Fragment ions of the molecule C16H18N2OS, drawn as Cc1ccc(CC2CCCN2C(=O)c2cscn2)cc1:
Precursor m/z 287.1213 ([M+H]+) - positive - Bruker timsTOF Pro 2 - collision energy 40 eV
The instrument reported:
111.9858 (Intensität 100) <C4H2NOS+> / 105.0704 (Intensität 54) <C8H9+> / 131.0859 (Intensität 8) <C10H11+> / 83.9910 (Intensität 6) <C3H2NS+> / 159.1173 (Intensität 5) <C12H15+> /
141.0121 (Intensität 5) <C5H5N2OS+> / 144.0941 (Intensität 4) <C11H12+> / 79.0551 (Intensität 3) <C6H7+> / 77.0394 (Intensität 3) <C6H5+> / 129.0703 (Intensität 3) <C10H9+> /
103.0549 (Intensität 3) <C8H7+>
CCS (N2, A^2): 162.1
